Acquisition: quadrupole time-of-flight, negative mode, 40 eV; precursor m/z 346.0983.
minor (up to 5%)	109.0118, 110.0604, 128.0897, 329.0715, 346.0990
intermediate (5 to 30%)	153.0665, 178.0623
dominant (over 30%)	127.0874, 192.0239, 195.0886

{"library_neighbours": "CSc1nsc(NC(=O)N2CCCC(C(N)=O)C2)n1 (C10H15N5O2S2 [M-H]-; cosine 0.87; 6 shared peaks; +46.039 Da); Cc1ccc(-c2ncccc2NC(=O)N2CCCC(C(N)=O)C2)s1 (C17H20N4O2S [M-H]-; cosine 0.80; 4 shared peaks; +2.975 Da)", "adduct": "[M-H]-", "formula": "C15H17N5O3S", "fragments": "192.0239 C8H6N3OS-, 153.0665 C7H9N2O2-, 127.0874 C6H11N2O-", "smiles": "NC(=O)C1CCCN(C(=O)Nc2nnc(C=Cc3ccco3)s2)C1"}
